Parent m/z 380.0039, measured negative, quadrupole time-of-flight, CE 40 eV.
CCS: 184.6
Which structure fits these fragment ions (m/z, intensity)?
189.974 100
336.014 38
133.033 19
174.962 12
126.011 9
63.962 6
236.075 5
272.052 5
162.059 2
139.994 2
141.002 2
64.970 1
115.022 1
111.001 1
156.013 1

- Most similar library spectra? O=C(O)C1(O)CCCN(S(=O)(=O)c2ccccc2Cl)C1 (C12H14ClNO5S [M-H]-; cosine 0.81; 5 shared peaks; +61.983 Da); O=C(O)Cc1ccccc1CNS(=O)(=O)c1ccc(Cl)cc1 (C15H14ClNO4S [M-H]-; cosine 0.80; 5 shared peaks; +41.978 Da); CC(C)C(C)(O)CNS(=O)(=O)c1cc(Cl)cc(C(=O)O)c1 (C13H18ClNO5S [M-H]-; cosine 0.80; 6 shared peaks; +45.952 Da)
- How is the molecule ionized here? [M-H]-
- Formula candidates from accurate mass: C13H16ClNO6S2 (+1.1 ppm), C19H6ClF2N3O2 (-1.3 ppm), C13H14Cl2FN3O3S (-1.4 ppm), C11H12F5NO4S2 (-4.2 ppm); 168 CHNOPSFCl formulas within 10 ppm
- Provide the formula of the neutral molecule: C13H16ClNO6S2
- Write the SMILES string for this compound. O=C(O)c1ccc(S(=O)(=O)NCC2CCCS(=O)(=O)C2)c(Cl)c1
- Assigned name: 3-chloro-4-{[(1,1-dioxo-1lambda6-thian-3-yl)methyl]sulfamoyl}benzoic acid
